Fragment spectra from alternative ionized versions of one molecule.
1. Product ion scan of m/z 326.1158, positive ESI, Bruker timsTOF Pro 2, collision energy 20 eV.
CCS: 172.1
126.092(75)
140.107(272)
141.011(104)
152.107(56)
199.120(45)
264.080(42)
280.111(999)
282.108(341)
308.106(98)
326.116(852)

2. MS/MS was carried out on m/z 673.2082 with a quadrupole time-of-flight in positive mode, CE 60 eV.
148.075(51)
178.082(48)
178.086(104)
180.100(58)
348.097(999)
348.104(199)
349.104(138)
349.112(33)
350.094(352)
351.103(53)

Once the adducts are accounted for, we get 325.1085 from 326.1158 as [M+H]+; 325.1095 from 673.2082 as [2M+Na]+.
1. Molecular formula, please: C16H20ClNO4
2. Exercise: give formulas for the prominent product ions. from the [2M+Na]+ precursor, 348.097 C16H20ClNNaO4+, 180.100 C8H15NNaO2+, 178.086 C10H12NO2+, 178.082 C8H13NNaO2+, 148.075 C9H10NO+
3. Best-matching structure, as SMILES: O=C(O)CCC1CCCN(C(=O)COc2ccccc2Cl)C1
